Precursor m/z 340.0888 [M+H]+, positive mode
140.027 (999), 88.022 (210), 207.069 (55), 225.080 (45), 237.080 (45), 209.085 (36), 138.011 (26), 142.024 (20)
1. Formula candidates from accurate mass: C8H9F4N9O2 (0.0 ppm), C13H12ClF2N7 (+1.3 ppm), C15H18ClN3O2S (+2.1 ppm); 92 CHNOPSFCl formulas within 10 ppm
2. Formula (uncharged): C15H18ClN3O2S
3. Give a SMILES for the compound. N1CSCC1C(=O)N(C)C1CCN(c2ccccc2Cl)C1=O
4. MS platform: Bruker timsTOF Pro 2
5. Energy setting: 40 eV
6. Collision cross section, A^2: 175.3
